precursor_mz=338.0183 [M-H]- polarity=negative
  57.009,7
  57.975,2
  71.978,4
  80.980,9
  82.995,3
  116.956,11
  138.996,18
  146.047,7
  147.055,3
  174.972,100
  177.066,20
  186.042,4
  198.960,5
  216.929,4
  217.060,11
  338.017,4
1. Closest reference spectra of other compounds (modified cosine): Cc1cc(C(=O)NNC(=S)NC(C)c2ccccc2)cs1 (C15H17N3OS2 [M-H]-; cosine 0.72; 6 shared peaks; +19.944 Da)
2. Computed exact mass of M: 339.0267
3. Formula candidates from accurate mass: C22H7ClFN (+1.4 ppm), C14H8ClF6N (+1.9 ppm), C13H14N3O2PS2 (-2.7 ppm), C14H14ClN3OS2 (-3.3 ppm), C9H11FN3O8P (-3.5 ppm); 55 CHNOPSFCl formulas within 5 ppm
4. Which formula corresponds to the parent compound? C14H14ClN3OS2
5. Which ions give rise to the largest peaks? 216.929 C6H2ClN2OS2-, 174.972 C5H4ClN2OS-, 116.956 C4H2ClS-, 80.980 C4HS-, 71.978 CN2S-, 57.009 CHN2O-
6. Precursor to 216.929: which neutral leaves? C8H11N
7. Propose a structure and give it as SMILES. CC(NC(=S)NNC(=O)c1ccc(Cl)s1)c1ccccc1
8. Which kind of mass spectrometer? Orbitrap ID-X
9. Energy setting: NCE 20/30/60 merged
